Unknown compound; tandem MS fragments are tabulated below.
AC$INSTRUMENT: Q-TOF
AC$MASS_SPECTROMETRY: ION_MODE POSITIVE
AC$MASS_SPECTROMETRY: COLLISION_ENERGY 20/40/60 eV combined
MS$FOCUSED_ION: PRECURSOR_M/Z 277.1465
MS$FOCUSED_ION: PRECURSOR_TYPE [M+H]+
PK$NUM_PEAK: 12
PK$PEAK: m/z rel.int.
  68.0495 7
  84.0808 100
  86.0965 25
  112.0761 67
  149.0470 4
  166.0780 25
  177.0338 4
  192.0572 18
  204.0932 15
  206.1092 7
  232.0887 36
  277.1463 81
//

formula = C14H17FN4O
smiles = CN(C)C1(C(=O)Nc2nc3cc(F)ccc3n2C)CC1
